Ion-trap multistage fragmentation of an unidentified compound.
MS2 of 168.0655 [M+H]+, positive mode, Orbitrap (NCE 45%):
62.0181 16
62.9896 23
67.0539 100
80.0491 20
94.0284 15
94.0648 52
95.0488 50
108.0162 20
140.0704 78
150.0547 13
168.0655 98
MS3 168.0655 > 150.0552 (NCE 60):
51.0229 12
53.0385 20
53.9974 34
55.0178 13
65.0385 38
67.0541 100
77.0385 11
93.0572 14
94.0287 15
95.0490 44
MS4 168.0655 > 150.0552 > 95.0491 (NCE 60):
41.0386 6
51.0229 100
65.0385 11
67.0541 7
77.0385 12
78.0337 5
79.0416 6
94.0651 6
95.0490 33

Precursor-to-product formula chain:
C8H10NO3+ -(H2O)-> C8H8NO2+ -(C2HNO)-> C6H7O+
Q: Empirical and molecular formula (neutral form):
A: C8H9NO3
Q: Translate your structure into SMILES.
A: CCc1c[nH]c(=O)c(C(=O)O)c1
